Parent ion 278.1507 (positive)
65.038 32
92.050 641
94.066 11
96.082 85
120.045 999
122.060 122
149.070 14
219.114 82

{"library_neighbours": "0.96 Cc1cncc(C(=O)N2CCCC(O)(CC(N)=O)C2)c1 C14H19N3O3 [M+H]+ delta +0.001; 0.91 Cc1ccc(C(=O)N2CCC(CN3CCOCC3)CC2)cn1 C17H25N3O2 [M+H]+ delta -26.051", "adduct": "[M+H]+", "candidate_formulas": "C11H20FN3O4 (-1.3 ppm), C14H19N3O3 (+2.8 ppm), C13H24ClNO3 (-3.8 ppm), C8H20N7O2P (+6.5 ppm); 12 CHNOPSFCl formulas within 10 ppm", "formula": "C14H19N3O3", "fragments": "219.114 C12H15N2O2+, 122.060 C7H8NO+, 120.045 C7H6NO+, 96.082 C6H10N+, 92.050 C6H6N+, 65.038 C5H5+", "smiles": "Cc1ccc(C(=O)N2CCCC(O)(CC(N)=O)C2)cn1", "instrument": "Bruker timsTOF Pro 2", "collision_energy": "40 eV", "ccs": "161.1"}
